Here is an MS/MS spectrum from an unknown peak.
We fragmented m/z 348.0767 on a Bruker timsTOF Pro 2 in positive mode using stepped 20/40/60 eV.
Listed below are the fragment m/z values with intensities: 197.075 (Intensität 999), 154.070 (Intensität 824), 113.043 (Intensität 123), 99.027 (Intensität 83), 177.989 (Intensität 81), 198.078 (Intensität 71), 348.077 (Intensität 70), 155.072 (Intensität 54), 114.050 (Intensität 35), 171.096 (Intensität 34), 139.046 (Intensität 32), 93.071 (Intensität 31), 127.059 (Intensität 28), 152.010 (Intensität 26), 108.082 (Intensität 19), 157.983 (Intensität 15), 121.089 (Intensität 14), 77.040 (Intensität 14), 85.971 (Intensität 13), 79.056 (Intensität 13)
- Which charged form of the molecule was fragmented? [M+H]+
- Formula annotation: C12H15F2N5OS2
- Any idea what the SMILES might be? CC(C)(C)c1csc(CNC(=O)Nc2nnc(C(F)F)s2)n1
